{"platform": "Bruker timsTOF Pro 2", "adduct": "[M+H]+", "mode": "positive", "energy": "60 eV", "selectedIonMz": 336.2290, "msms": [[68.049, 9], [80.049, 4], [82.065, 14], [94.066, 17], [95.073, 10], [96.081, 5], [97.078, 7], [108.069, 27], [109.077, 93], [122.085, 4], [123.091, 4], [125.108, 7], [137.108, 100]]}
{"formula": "C18H29N3O3", "groups": "carboxylic acid, amide, pyrazole", "smiles": "CCn1nc(C)c(CN(C)C(=O)C2(C(=O)O)C(C)(C)C2(C)C)c1C"}
